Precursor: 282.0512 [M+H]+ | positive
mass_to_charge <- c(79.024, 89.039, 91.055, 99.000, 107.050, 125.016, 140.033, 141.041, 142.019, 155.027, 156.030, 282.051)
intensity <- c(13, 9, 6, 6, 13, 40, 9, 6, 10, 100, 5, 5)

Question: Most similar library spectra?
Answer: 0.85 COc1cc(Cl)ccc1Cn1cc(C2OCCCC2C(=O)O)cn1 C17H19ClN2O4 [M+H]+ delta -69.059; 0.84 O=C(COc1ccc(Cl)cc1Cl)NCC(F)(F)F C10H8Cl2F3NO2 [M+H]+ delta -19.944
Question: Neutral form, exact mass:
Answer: 281.0430
Question: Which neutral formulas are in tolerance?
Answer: C12H9F2N3OS (+1.7 ppm), C11H11ClF3NO2 (+3.1 ppm), C10H11F3NO3P (+3.8 ppm), C7H12FN5O2S2 (+8.1 ppm), C8H15ClF3NO2S (-8.9 ppm); 39 CHNOPSFCl formulas within 10 ppm
Question: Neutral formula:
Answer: C11H11ClF3NO2
Question: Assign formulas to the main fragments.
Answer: 141.041 C4H6F3NO+, 140.033 C4H5F3NO+, 79.024 C2H3F2N+
Question: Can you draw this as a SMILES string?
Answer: Cc1cccc(Cl)c1OCC(=O)NCC(F)(F)F
Question: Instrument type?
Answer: Bruker timsTOF Pro 2
Question: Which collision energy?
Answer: stepped 20/40/60 eV
Question: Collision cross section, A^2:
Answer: 156.6
